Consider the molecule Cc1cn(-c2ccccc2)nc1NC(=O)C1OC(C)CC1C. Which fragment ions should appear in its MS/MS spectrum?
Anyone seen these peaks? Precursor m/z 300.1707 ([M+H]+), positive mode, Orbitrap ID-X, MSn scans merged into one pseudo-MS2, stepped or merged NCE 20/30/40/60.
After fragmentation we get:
dominant at m/z 43.018 [C2H3O+],99.080 [C6H11O+],174.103 [C10H12N3+],300.171 [C17H22N3O2+].
intermediate at m/z 44.050,77.039 [C6H5+],95.049 [C6H7O+],117.057,130.065,157.076 [C10H9N2+],200.082 [C11H10N3O+],282.160 [C17H20N3O+].
